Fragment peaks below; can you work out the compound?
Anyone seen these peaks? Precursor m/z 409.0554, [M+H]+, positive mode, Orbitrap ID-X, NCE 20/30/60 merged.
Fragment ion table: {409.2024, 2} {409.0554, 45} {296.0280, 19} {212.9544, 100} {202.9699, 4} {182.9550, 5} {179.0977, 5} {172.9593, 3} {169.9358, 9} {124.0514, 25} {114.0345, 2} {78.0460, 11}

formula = C18H18BrFN2O3
smiles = COc1ccc(Br)c(C(=O)N2CCC(COc3ccc(F)cn3)C2)c1
